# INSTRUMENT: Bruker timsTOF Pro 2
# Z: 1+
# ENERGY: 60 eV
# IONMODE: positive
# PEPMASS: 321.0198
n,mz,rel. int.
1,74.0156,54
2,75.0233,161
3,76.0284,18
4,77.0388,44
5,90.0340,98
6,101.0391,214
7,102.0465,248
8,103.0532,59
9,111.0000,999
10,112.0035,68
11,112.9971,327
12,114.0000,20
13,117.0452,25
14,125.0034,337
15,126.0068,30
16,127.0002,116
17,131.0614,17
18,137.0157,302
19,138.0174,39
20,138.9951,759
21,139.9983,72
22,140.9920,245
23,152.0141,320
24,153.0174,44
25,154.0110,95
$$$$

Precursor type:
[M+H]+
Neutral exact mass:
320.0119
What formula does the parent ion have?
C15H11Cl2N2O2+
Annotate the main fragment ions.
138.9951 C7H4ClO+; 111.0000 C6H4Cl+; 75.0233 C6H3+
Determine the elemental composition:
C15H10Cl2N2O2
Unsaturation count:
11
Substructures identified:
benzene ring, aryl chloride
Resolved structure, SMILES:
c1(COc2ccccc2Cl)nnc(-c2ccc(Cl)cc2)o1
